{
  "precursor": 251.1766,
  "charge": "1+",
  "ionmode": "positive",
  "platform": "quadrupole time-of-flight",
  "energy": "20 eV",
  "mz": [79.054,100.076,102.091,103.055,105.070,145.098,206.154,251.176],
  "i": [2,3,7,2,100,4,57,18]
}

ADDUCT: [M+H]+
FORMULA: C14H22N2O2
NEUTRAL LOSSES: CH3NO (formamide (or NH3 + CO)) to 206.154
SMILES: COCCN(Cc1cccc(C)c1)C(C)C(N)=O
